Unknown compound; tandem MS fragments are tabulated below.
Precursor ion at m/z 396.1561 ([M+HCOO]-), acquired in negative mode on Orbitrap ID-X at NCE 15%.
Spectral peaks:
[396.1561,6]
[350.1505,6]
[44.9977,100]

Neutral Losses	CH2O2 (formic acid from the adduct) to 350.1505
Formula	C20H21N3O3
Groups	urea; benzene ring
Smiles	Cn1c(=O)oc2ccc(CNC(=O)NCC3CC3c3ccccc3)cc21
